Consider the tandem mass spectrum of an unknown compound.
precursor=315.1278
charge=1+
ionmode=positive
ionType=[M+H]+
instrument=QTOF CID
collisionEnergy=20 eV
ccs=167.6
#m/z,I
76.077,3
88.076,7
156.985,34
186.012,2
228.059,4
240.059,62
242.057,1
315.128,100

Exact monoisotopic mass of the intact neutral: 314.1197
Major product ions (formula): 240.059 C12H12ClFNO+, 228.059 C11H12ClFNO+, 156.985 C7H3ClFO+, 88.076 C4H10NO+
Formula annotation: C15H20ClFN2O2
Ring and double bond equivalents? 6
What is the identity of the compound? 3-{[1-(2-chloro-3-fluorobenzoyl)piperidin-4-yl]oxy}propan-1-amine
2D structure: NCCCOC1CCN(C(=O)c2cccc(F)c2Cl)CC1
